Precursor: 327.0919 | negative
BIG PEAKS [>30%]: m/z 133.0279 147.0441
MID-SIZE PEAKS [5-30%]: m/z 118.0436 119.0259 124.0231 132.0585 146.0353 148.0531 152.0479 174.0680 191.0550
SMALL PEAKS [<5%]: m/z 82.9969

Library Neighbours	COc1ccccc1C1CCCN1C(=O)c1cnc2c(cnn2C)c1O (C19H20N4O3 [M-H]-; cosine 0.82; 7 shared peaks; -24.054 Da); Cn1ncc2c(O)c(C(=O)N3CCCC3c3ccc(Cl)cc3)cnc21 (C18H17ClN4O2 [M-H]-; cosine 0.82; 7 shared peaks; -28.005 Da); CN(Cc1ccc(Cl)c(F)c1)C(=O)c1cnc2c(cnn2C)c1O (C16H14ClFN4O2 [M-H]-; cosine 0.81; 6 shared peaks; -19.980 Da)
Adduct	[M-H]-
Neutral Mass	328.0994
Candidate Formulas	C8H17F5N4O2S (-0.2 ppm), C16H16N4O2S (-0.7 ppm), C11H11F3N8O (-4.9 ppm), C21H13FN2O (-6.1 ppm), C11H14ClFN8O (+8.7 ppm); 67 CHNOPSFCl formulas within 10 ppm
Formula	C16H16N4O2S
Smiles	c1(C2CCCN2C(=O)c2cnc3c(cnn3C)c2O)cccs1
Instrument	Bruker timsTOF Pro 2
Collision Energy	60 eV
Ccs	177.6
